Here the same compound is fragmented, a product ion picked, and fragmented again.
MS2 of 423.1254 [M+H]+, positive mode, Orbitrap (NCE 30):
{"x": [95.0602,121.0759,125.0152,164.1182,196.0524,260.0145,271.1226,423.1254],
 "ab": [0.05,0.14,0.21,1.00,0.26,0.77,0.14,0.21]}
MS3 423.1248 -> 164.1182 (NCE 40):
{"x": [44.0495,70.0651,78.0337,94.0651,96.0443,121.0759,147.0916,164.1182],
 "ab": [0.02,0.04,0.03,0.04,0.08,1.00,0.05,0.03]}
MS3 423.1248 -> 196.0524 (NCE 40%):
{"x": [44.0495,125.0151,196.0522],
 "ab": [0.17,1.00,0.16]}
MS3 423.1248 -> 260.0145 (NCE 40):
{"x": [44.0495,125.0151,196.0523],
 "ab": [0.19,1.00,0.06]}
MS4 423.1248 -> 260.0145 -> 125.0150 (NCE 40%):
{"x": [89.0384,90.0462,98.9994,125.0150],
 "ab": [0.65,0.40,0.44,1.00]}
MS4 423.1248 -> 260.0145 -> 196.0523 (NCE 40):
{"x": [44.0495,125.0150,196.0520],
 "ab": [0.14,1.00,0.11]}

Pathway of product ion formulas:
C19H24ClN4O3S+ -(C10H10ClNO3S)-> C9H14N3+
C19H24ClN4O3S+ -(C9H13N3O2S)-> C10H11ClNO+
C19H24ClN4O3S+ -(C9H13N3)-> C10H11ClNO3S+ -(C3H5NO3S)-> C7H6Cl+
C19H24ClN4O3S+ -(C9H13N3)-> C10H11ClNO3S+ -(O2S)-> C10H11ClNO+
1. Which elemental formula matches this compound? C19H23ClN4O3S
2. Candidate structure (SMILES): C(=O)(Cc1ccccc1Cl)NCCS(=O)(=O)N1CCN(c2ccccn2)CC1
